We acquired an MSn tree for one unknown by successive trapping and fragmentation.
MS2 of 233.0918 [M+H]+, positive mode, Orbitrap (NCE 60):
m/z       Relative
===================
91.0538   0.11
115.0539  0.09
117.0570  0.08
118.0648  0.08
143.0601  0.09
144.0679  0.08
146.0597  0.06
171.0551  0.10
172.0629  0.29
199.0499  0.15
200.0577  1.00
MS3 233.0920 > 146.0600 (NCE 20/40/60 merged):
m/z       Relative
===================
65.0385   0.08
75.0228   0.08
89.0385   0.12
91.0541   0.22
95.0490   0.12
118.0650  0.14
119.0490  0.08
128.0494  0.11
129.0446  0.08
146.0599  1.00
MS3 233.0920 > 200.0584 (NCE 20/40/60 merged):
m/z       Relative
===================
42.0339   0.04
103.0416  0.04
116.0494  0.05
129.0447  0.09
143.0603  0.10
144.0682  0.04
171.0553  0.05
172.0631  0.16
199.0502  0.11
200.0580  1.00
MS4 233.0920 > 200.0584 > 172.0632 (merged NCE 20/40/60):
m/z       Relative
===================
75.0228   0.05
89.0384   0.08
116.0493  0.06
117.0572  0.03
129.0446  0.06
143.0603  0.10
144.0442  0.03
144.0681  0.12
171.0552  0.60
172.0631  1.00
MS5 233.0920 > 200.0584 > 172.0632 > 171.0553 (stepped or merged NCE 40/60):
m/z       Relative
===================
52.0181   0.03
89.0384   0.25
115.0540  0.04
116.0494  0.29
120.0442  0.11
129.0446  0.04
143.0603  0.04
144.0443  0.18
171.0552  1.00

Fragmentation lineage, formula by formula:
C12H13N2O3+ -(CH5O)-> C11H8N2O2+ -(CO)-> C10H8N2O+ -(H)-> C10H7N2O+
1. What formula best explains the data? C12H12N2O3
2. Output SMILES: COc1ccccc1-c1nn(C)cc1C(=O)O
